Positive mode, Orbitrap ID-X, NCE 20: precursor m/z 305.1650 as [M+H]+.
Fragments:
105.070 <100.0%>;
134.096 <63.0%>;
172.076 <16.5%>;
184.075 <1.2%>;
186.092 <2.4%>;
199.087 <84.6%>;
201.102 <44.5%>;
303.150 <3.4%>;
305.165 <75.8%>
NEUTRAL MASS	304.1576
PRECURSOR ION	C20H21N2O+
FRAGMENTS	201.102 C12H13N2O+; 199.087 C12H11N2O+; 172.076 C11H10NO+; 134.096 C9H12N+; 105.070 C8H9+
FORMULA	C20H20N2O
RDBE	12
GROUPS	tertiary amine; benzene ring; pyridine
SMILES	Cc1ccc(CN2CCc3[nH]c4ccccc4c(=O)c3C2)cc1
